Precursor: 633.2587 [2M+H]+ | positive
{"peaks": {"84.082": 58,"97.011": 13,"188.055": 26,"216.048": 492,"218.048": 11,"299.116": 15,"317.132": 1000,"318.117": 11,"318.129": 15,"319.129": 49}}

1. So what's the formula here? C17H20N2O2S
2. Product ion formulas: 317.132 C17H21N2O2S+, 216.048 C12H10NOS+, 84.082 C5H10N+
3. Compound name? 1-(3-{[(thiophen-3-yl)methyl]amino}benzoyl)piperidin-3-ol
4. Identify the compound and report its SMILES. C1CCN(C(=O)c2cccc(NCc3ccsc3)c2)CC1O
5. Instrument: Bruker timsTOF Pro 2
6. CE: stepped 20/40/60 eV
7. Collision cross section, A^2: 242.4
